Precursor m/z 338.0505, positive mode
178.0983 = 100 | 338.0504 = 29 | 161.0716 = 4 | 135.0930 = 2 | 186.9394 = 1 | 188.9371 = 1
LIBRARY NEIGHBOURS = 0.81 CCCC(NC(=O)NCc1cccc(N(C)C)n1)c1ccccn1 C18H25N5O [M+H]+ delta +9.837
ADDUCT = [M+H]+
NEUTRAL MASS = 337.0426
FORMULA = C14H16BrN3O2
FRAGMENTS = 178.0983 C9H12N3O+; 161.0716 C9H9N2O+
SMILES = Cc1cc(Br)oc1C(=O)N1CCCC(c2ccn[nH]2)C1
INSTRUMENT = Bruker timsTOF Pro 2
COLLISION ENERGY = 20 eV
CCS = 166.2
